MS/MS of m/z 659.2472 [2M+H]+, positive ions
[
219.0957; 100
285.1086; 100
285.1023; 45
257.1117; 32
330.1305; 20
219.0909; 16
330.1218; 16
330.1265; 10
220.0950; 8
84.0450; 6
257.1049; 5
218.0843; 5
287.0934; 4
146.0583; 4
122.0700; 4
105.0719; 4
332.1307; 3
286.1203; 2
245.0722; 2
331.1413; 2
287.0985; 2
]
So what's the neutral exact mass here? 329.1198
Assigned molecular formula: C17H19N3O2S
Formula, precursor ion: C34H39N6O4S2+
Candidate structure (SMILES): Cc1ccc(Cc2sc(NC(=O)C3CCC(=O)N3)nc2C)cc1
Name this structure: (2R)-N-{4-methyl-5-[(4-methylphenyl)methyl]-1,3-thiazol-2-yl}-5-oxopyrrolidine-2-carboxamide
Instrument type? Bruker timsTOF Pro 2
CE: 60 eV
CCS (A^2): 246.7
